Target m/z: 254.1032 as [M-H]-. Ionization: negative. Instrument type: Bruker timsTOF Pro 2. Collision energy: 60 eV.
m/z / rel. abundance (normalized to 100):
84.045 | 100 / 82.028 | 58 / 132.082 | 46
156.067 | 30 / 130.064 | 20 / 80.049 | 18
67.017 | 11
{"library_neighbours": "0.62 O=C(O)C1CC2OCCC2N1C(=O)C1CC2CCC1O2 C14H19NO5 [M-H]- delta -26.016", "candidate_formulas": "C12H17NO5 (-0.8 ppm), C7H18ClN5O3 (+2.6 ppm), C13H21NS2 (-4.2 ppm), C9H18FNO6 (-5.2 ppm), C16H17NS (+9.0 ppm); 12 CHNOPSFCl formulas within 10 ppm", "formula": "C12H17NO5", "fragments": "156.067 C7H10NO3-, 132.082 C9H10N-, 130.064 C6H10O3-, 84.045 C4H6NO-, 80.049 C5H6N-", "groups": "carboxylic acid, amide, pyrrolidine", "smiles": "O=C(O)C1CC2OCCC2N1C(=O)C1CCCO1"}
